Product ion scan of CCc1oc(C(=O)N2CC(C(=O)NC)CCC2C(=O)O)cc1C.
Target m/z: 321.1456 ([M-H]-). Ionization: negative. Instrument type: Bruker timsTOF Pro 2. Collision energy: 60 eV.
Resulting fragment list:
72.046 -- 9, 79.019 -- 7, 81.034 -- 3, 94.030 -- 5, 107.050 -- 10, 108.046 -- 3, 108.058 -- 2, 109.066 -- 100, 110.061 -- 6, 111.082 -- 26, 112.076 -- 4, 122.061 -- 4, 135.046 -- 3, 141.103 -- 17, 147.081 -- 2, 152.072 -- 2
